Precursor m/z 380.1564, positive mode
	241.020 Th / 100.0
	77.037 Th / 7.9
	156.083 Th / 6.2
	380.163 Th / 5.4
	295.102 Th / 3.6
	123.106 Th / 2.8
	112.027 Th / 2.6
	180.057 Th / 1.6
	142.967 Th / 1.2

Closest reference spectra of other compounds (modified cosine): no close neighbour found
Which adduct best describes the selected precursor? [M+Na]+
Possible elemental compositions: C17H22F3N3O2 (+2.1 ppm), C19H23N3O4 (-4.7 ppm), C14H29ClFN3O2S (+5.3 ppm); 54 CHNOPSFCl formulas within 10 ppm
Elemental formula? C17H22F3N3O2
Neutral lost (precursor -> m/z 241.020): C9H17N
Groups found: urea, pyridine, trifluoromethyl
Structure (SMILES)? CC(C)C1N(C(=O)Nc2cccn(CC(F)(F)F)c2=O)CC12CCC2
Instrument: Bruker timsTOF Pro 2
Which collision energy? 40 eV
Collision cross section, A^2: 188.0
